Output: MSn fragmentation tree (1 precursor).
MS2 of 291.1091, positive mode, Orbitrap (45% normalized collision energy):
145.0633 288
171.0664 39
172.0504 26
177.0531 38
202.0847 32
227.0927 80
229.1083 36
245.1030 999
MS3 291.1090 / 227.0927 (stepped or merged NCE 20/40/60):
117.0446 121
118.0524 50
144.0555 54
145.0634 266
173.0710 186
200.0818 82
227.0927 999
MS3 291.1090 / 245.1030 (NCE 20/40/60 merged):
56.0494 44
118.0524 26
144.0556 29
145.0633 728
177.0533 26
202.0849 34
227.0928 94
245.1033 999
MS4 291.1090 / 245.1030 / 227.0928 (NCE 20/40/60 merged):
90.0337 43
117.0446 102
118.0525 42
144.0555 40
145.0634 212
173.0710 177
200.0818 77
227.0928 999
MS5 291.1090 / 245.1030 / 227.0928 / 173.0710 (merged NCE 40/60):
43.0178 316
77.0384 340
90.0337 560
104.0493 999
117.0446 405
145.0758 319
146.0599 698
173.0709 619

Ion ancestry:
C13H15N4O4+, minus CH4O3 gives C12H11N4O+
C13H15N4O4+, minus CH2O2 gives C12H13N4O2+, minus H2O gives C12H11N4O+, minus C2H2N2 gives C10H9N2O+
{"adduct": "[M+H]+", "formula": "C13H14N4O4", "smiles": "CC(O)(CNC(=O)c1ccc(-n2ccnc2)nc1)C(=O)O"}
